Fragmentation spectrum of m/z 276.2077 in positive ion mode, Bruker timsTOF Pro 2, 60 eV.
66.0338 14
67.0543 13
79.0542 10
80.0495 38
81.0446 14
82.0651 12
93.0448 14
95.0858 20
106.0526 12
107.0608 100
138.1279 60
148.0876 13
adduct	[M+H]+
neutral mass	275.1998
candidate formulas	C13H26FN3O2 (-1.8 ppm), C16H25N3O (+2.4 ppm), C14H30NO2P (-3.6 ppm), C13H29N3OS (-9.8 ppm); 6 CHNOPSFCl formulas within 10 ppm
formula	C16H25N3O
precursor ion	C16H26N3O+
smiles	COCc1nc(C)cc(N2CCC3(CCCCC3)C2)n1
